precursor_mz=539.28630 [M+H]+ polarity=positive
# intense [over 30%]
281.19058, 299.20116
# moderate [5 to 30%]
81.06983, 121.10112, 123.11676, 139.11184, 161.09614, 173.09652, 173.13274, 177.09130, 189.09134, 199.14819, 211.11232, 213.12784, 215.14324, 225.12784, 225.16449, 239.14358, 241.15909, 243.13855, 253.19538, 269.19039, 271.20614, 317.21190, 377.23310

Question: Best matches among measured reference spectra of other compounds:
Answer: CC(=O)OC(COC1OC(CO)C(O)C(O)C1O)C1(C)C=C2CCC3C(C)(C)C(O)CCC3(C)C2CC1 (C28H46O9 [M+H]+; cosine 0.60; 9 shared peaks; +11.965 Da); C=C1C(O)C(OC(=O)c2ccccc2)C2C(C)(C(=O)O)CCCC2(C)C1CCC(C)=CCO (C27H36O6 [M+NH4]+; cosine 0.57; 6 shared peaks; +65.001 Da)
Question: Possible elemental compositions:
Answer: C22H41ClF2N8OS (+1.8 ppm), C28H42O10 (+2.3 ppm), C27H49ClFO3PS (-4.2 ppm); 142 CHNOPSFCl formulas within 5 ppm
Question: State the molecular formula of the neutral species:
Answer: C28H42O10
Question: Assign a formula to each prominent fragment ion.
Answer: 317.21190 C20H29O3+; 299.20116 C20H27O2+; 281.19058 C20H25O+; 271.20614 C19H27O+; 269.19039 C19H25O+; 253.19538 C19H25+; 241.15909 C17H21O+; 225.12784 C16H17O+
Question: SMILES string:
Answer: CC(=O)OC12CC(C)C(O)C1C=C(COC1OC(CO)C(O)C(O)C1O)CCC1C(C=C(C)C2=O)C1(C)C
Question: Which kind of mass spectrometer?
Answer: Orbitrap ID-X
Question: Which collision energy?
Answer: NCE 20
